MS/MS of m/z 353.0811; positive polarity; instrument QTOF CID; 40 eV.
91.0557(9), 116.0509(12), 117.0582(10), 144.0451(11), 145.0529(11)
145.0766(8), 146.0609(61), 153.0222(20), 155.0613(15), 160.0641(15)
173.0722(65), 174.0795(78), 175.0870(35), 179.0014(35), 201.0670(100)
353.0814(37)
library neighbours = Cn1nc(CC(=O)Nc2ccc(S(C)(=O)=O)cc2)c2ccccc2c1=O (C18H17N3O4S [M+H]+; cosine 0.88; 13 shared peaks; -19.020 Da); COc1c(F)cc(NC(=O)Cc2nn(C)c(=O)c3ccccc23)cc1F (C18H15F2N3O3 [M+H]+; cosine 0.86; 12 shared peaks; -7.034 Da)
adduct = [M+H]+
neutral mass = 352.0727
candidate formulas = C18H13ClN4O2 (+3.2 ppm), C12H15ClF2N4O4 (-3.3 ppm), C11H16N2O11 (-4.5 ppm), C15H17ClN4O2S (-6.4 ppm); 133 CHNOPSFCl formulas within 10 ppm
formula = C18H13ClN4O2
groups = amide, nitrile, benzene ring, aryl chloride
smiles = Cn1nc(CC(=O)Nc2ccc(C#N)c(Cl)c2)c2ccccc2c1=O
